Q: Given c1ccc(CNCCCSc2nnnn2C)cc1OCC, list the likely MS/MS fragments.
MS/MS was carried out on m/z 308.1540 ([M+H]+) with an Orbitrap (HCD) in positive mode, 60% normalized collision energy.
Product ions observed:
Peak m/z:
135.0801, 107.0487, 79.0539, 91.0539, 95.0488, 105.0695, 88.0212, 107.0852
rel_int:
100, 86, 49, 46, 7, 6, 6, 5
